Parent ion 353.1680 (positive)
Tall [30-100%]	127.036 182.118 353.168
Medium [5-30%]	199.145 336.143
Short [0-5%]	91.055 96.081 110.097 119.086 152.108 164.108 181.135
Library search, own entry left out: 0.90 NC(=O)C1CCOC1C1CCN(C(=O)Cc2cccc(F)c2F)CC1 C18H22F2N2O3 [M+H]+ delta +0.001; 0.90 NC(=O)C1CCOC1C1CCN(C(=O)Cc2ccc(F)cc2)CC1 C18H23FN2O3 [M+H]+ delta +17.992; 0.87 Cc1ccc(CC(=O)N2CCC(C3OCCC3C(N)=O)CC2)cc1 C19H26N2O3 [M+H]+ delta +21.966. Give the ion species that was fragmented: [M+H]+. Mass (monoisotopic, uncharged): 352.1598. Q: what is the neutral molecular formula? C18H22F2N2O3. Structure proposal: c1c(F)ccc(CC(=O)N2CCC(C3OCCC3C(N)=O)CC2)c1F. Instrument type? Bruker timsTOF Pro 2. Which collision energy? stepped 20/40/60 eV. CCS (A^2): 179.9.
